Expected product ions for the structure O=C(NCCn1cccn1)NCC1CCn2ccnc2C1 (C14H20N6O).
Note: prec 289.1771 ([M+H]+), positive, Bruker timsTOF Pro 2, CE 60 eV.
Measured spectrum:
strong (>30%): 121.0764 135.0923 178.0981
medium (5-30%): 81.0449 82.0525 95.0608 106.0526 107.0604 119.0609 120.0680 133.0767
weak (<5%): 69.0446
CCS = 157.6
